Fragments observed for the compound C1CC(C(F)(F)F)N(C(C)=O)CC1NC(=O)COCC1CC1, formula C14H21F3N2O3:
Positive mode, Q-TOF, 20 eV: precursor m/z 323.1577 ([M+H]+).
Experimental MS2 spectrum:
strong (>30%): 227.101
medium (5-30%): 152.068 269.111 281.147 323.159
CCS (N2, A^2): 169.7
